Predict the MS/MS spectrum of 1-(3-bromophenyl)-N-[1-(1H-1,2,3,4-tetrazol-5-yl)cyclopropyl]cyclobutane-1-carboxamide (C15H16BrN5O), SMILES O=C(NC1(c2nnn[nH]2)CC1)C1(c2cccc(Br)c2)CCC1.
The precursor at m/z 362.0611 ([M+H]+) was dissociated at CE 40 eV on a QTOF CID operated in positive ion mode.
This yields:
**+++ (30-100%)** 129.0704 [C10H9+] 130.0781 [C10H10+]
**++ (5-30%)** 180.9650 [C8H6Br+] 208.9963 [C10H10Br+]
**+ (0-5%)** 102.0466 115.0552 128.0621 [C10H8+]
Collision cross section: 177.3
